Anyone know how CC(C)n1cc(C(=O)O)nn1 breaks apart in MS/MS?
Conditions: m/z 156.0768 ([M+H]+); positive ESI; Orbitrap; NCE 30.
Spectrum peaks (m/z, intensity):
41.0386:12[C3H5+] 42.0338:3 43.0178:19 43.0542:19[C3H7+] 44.0131:15 58.0286:4 68.0130:9 68.9970:100 69.0082:15 70.0650:12 86.0236:5 96.0192:63[C3H2N3O+] 114.0298:66[C3H4N3O2+] 156.0769:14[C6H10N3O2+]
